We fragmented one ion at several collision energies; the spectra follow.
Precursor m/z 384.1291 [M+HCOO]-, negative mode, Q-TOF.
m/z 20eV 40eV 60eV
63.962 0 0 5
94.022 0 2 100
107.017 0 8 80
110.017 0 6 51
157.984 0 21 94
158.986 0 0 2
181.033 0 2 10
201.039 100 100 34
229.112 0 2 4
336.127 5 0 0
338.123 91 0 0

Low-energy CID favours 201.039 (C9H10FO2S-), whereas high-energy CID favours 94.022 (C6H3F-).
List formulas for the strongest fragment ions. 338.123 C17H21FNO3S-, 201.039 C9H10FO2S-, 157.984 C6H3FO2S-, 107.017 C3H7O2S-, 94.022 C6H3F-
MolecularFormula: C17H22FNO3S
Record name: N-[(cyclohex-3-en-1-yl)methyl]-2-fluoro-5-(propane-2-sulfonyl)benzamide
Putative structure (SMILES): CC(C)S(=O)(=O)c1ccc(F)c(C(=O)NCC2CC=CCC2)c1
